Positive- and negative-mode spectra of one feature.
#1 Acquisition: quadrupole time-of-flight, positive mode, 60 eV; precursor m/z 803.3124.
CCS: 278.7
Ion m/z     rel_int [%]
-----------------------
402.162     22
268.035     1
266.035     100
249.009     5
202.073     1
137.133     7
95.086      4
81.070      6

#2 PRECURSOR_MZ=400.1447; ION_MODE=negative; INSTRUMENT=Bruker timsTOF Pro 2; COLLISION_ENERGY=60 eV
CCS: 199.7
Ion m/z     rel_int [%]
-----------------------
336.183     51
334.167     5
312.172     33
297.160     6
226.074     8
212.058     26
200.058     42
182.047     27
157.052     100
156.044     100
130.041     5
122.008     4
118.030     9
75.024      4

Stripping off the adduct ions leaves 401.1526 from 803.3124 as [2M+H]+, 401.1520 from 400.1447 as [M-H]-.
formula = C19H23N5O3S
fragments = from the [M-H]- precursor, 336.183 C19H22N5O-; 212.058 C10H6N5O-; 200.058 C9H6N5O-; 182.047 C9H4N5-; 157.052 C8H5N4-
smiles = O=C(NC1CCCCC12CCCC2)c1ccc2c(c1)S(=O)(=O)Nc1ncnn1-2
